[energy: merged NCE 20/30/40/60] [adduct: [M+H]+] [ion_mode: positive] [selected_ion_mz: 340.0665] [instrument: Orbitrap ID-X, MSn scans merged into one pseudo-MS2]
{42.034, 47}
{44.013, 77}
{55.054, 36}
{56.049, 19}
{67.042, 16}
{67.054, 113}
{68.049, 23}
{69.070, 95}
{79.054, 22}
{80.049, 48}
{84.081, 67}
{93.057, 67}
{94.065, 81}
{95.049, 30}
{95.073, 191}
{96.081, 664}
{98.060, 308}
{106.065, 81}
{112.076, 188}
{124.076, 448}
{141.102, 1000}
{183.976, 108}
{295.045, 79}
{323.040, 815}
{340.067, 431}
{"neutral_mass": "339.0582", "formula": "C14H18BrN3O2", "neutral_losses": "H3N (ammonia) to 323.040", "rdbe": "7", "smiles": "NC(=O)C1CCN(CC(=O)Nc2ccc(Br)cc2)CC1"}
